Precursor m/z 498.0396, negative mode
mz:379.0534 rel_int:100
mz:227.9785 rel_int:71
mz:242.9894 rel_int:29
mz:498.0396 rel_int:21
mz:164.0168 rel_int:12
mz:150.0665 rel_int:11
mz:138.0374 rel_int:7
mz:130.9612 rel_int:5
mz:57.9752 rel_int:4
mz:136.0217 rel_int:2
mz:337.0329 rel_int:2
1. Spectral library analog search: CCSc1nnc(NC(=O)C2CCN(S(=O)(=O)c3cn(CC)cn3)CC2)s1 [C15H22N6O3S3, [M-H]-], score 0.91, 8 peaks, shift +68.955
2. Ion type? [M-H]-
3. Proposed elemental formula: C18H21N5O4S4
4. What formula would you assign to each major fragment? 242.9894 C8H7N2O3S2-; 227.9785 C8H6NO3S2-; 164.0168 C8H6NOS-; 138.0374 C7H8NS-; 130.9612 C2HN3S2-
5. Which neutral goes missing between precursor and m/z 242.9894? C10H13N3OS2
6. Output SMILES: CCSc1nnc(NC(=O)C2CCN(S(=O)(=O)c3ccc4c(c3)sc(=O)n4C)CC2)s1
7. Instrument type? Orbitrap ID-X
8. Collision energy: NCE 20/45/60 merged
